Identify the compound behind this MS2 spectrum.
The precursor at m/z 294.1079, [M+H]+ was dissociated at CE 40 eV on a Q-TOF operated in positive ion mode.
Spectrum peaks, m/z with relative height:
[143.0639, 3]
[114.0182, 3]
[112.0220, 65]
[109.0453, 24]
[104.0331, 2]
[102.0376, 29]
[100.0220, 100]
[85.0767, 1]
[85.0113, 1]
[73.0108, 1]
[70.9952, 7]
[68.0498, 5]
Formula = C14H16FN3OS
Groups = urea; benzene ring; thiazole; aryl fluoride
Smiles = Cc1ncc(CN(C)C(=O)NCc2ccccc2F)s1
